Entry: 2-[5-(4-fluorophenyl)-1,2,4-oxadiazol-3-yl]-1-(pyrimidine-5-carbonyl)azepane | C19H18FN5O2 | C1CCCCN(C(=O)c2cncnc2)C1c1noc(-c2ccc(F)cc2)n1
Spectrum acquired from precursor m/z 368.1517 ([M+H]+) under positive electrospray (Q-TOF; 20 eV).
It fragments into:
96.0812	21
107.0245	127
123.0245	205
204.1136	999
228.1250	46
260.1198	28
368.1524	197
CCS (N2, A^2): 194.7
